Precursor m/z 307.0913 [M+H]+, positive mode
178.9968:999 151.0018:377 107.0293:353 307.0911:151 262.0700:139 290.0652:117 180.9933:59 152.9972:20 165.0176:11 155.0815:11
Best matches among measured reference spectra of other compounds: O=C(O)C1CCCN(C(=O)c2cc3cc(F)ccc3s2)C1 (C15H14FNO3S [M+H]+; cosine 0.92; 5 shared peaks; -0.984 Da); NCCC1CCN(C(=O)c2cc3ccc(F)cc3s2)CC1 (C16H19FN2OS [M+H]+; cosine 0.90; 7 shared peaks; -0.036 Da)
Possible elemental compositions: C15H15FN2O2S (+0.6 ppm), C11H18ClF3O4 (-1.8 ppm), C9H14N4O8 (+9.3 ppm); 64 CHNOPSFCl formulas within 10 ppm
So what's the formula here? C15H15FN2O2S
What's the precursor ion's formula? C15H16FN2O2S+
Rings/DBs: 9
What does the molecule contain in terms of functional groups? amide; benzene ring; piperidine; thiophene; aryl fluoride
Which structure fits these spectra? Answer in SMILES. NC(=O)C1CCN(C(=O)c2cc3c(F)cccc3s2)CC1
Which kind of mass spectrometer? Bruker timsTOF Pro 2
Which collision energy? stepped 20/40/60 eV
Collision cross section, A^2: 168.1
